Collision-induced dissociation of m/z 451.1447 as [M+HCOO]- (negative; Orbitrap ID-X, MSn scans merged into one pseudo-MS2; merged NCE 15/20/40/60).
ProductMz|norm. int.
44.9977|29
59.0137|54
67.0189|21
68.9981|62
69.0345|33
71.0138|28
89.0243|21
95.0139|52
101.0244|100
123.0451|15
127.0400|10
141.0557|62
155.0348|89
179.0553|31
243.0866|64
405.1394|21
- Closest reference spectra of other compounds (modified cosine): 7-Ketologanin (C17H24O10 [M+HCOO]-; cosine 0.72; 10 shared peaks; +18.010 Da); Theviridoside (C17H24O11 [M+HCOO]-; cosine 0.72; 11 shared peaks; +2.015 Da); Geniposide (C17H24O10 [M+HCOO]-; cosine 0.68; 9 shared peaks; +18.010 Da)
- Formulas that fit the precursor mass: C17H25F2N2O5P (-1.0 ppm), C17H26O11 (-2.5 ppm), C15H26ClF3N2O5 (-4.3 ppm), C15H24F5N2O3P (+5.0 ppm); 81 CHNOPSFCl formulas within 5 ppm
- Formula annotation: C17H26O11
- Any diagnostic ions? 59.0137 = acetate or sugar cross-ring ion
- Proposed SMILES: O(C)C(=O)C1=COC(OC2OC(CO)C(O)C(O)C2O)C2C(C)OC(O)CC12
- So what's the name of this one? Morroniside
